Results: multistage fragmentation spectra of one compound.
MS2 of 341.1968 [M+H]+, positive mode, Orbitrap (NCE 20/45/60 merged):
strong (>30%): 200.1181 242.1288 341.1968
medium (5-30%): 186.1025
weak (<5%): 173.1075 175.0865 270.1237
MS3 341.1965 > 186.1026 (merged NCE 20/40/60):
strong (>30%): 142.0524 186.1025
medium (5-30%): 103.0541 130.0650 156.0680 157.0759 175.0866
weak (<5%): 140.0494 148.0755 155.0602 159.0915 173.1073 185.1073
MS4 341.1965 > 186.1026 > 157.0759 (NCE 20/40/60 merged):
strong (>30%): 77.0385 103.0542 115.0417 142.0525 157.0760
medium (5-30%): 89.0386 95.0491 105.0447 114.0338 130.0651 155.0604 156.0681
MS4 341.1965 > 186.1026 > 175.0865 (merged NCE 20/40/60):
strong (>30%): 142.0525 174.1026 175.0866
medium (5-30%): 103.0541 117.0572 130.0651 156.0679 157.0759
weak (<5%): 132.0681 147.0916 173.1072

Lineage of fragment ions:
C19H25N4O2+ -(C8H13NO2)-> C11H12N3+ -(CH3N)-> C10H9N2+
formula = C19H24N4O2
smiles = Cc1cc(C)c2ccc(N3CCOC(C(=O)N4CCCC4)C3)nc2n1
